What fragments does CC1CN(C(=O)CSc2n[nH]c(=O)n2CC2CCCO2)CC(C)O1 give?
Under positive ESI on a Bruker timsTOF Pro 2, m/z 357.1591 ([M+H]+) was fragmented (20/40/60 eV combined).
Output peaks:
HIGH [over 30%]: 242.0603 [C9H12N3O3S+]
MID [5 to 30%]: 85.0653 [C5H9O+]	116.1074 [C6H14NO+]	158.0023 [C4H4N3O2S+]	357.1599 [C15H25N4O4S+]
LOW [up to 5%]: 98.0970 [C6H12N+]	130.0075 [C3H4N3OS+]	132.0230 [C3H6N3OS+]
Collision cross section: 186.0
